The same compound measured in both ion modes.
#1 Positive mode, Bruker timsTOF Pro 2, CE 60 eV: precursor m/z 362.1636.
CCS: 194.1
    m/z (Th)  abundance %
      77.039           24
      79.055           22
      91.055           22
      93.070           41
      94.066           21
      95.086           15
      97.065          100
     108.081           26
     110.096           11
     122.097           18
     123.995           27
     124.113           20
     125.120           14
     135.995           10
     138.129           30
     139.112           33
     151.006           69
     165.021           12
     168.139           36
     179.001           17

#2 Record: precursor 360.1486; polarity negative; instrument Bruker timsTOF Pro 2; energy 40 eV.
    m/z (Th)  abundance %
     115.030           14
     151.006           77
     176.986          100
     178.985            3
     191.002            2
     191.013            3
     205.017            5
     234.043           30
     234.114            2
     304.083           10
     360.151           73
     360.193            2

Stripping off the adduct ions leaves 361.1563 from 362.1636 as [M+H]+; 361.1559 from 360.1486 as [M-H]-.
From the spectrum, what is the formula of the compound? C19H24ClN3O2
Product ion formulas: from the [M+H]+ precursor, 168.139 C10H18NO+, 151.006 C7H4ClN2+, 139.112 C9H15O+, 97.065 C6H9O+, 93.070 C7H9+
Structural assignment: CC1(C)CN(CCC(=O)Nc2ccc(C#N)c(Cl)c2)C1C1CCCO1
